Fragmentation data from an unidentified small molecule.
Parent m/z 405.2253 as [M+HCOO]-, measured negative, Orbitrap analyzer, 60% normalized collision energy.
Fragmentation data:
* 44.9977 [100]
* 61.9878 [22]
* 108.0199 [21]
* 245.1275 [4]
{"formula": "C18H28N6O2", "smiles": "C(=O)(Nc1cnn(CCN2CCOCC2)c1)c1cn(C)nc1C(C)(C)C", "name": "3-tert-butyl-1-methyl-N-{1-[2-(morpholin-4-yl)ethyl]-1H-pyrazol-4-yl}-1H-pyrazole-4-carboxamide"}
